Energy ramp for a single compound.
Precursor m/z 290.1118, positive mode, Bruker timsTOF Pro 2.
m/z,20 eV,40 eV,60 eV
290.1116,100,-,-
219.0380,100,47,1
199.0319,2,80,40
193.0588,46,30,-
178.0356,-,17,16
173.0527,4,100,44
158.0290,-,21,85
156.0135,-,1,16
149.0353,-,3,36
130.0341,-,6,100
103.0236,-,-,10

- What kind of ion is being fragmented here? [M+H]+
- Candidate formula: C12H14F3N3O2
- Resolved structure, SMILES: C(=O)(NCC1CC1)Nc1cnc(C(F)(F)F)cc1OC
- Name: 3-(cyclopropylmethyl)-1-[4-methoxy-6-(trifluoromethyl)pyridin-3-yl]urea
